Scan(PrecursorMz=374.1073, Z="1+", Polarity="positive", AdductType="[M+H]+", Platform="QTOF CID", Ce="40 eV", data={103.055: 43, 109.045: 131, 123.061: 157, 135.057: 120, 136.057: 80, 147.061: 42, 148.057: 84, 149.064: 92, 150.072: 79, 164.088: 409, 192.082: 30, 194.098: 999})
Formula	C19H17ClFN3O2
Smiles	Fc1ccc(C2CN(Cc3nc(-c4cccc(Cl)c4)no3)CCO2)cc1
